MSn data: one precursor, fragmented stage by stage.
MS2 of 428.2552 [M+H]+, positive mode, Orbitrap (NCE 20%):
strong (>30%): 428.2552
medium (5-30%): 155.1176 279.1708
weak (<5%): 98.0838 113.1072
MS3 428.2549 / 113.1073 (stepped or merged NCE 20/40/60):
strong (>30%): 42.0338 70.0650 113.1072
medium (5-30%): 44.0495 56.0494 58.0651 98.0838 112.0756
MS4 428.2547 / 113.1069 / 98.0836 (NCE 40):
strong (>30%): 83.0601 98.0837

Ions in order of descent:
C24H34N3O4+, minus C18H21NO4 gives C6H13N2+, minus CH3 gives C5H10N2+
1. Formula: C24H33N3O4
2. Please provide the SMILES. COc1ccccc1OCC(O)CN1CCN(CC(=O)Nc2c(C)cccc2C)CC1
3. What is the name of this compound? ranolazine
